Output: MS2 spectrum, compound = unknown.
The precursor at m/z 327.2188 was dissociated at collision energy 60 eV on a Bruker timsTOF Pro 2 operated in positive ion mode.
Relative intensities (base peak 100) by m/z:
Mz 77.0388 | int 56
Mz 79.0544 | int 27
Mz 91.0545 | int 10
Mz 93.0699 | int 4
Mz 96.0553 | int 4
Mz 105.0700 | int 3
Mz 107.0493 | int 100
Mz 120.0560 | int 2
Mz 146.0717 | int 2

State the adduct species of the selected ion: [M+H]+. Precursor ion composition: C19H27N4O+. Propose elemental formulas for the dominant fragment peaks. 107.0493 C7H7O+, 105.0700 C8H9+, 96.0553 C4H6N3+, 93.0699 C7H9+, 91.0545 C7H7+, 79.0544 C6H7+, 77.0388 C6H5+. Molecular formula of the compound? C19H26N4O. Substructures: tertiary amine, aniline nitrogen, benzene ring, pyrrolidine, pyrimidine. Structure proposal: CC(C)COc1cccc(CN2CCC(Nc3ncccn3)C2)c1.
